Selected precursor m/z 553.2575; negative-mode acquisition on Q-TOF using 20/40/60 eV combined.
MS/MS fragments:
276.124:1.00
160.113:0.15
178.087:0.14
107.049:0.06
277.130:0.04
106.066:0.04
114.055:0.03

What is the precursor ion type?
[2M-H]-
What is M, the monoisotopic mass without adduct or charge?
277.1314
Determine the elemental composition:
C15H19NO4
Major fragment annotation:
276.124 C15H18NO4-, 178.087 C10H12NO2-, 160.113 C11H14N-
Proposed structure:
OC(=O)C1CCN(C(=O)C(C)Oc2cccc(C)c2)C1
